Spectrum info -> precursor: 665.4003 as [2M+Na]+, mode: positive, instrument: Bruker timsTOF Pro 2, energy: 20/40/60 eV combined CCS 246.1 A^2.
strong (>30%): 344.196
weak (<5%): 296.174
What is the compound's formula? C17H27N3O3. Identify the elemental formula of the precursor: C34H54N6NaO6+. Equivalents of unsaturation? 6. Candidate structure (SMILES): O1CCC(C(=O)N(CC(C)(C)O)C2CC2)C1c1nccn1CC.
